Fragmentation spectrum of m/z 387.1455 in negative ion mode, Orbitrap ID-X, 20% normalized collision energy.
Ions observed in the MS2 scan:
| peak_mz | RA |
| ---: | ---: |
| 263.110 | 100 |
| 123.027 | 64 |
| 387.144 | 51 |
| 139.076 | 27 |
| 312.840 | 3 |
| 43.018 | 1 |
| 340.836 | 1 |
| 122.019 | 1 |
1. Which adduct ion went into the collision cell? [M-H]-
2. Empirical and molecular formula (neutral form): C22H28O2S2
3. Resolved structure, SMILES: O=C(O)CCCCC(CCSCc1ccccc1)SCc1ccccc1
